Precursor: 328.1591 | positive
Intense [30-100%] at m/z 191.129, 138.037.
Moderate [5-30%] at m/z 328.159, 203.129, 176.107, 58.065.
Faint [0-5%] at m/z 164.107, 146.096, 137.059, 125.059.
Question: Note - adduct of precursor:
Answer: [M+H]+
Question: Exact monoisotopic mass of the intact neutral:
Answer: 327.1518
Question: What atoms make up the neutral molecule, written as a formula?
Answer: C17H21N5S
Question: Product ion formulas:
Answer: 203.129 C11H15N4+, 191.129 C10H15N4+, 138.037 C7H8NS+, 58.065 C3H8N+
Question: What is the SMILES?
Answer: c1cnc(N2CC3CN(Cc4nc5c(s4)CCC5)CC3C2)nc1
Question: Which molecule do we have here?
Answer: 2-[5-({4H,5H,6H-cyclopenta[d][1,3]thiazol-2-yl}methyl)-octahydropyrrolo[3,4-c]pyrrol-2-yl]pyrimidine
Question: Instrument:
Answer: Orbitrap ID-X
Question: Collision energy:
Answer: 30% (normalized)
